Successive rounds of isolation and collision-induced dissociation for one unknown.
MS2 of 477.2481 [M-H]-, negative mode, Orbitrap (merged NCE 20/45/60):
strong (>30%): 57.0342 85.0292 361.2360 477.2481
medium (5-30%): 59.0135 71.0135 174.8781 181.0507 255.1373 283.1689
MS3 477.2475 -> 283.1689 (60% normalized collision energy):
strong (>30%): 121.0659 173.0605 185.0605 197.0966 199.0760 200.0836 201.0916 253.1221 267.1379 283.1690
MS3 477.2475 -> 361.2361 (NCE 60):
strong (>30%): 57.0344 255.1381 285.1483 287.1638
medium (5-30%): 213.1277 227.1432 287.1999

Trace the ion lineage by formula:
C26H37O8- -(C7H14O6)-> C19H23O2-
C26H37O8- -(C4H4O4)-> C22H33O4-
formula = C26H38O8
class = Lipids and lipid-like molecules > Steroids and steroid derivatives > Steroid acids
smiles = C=C1CC2C(C)(CCC(=O)O)C(C(C)(C)O)CCC2(C)C2C(=O)OC(C)(C(=O)OC)C(=O)C12C
